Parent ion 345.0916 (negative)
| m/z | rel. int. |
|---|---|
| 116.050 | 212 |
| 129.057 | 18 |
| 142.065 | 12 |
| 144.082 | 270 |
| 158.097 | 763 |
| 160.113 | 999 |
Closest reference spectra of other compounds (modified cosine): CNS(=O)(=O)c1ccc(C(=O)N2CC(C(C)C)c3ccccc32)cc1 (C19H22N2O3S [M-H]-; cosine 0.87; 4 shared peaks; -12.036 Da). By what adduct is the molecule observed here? [M-H]-. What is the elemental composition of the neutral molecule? C17H18N2O4S. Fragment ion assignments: 160.113 C11H14N-; 158.097 C11H12N-; 144.082 C10H10N-. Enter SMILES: CC(C)C1CN(S(=O)(=O)c2cc(C(=O)O)ccn2)c2ccccc21. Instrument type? Bruker timsTOF Pro 2. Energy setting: 60 eV. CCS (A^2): 181.1.
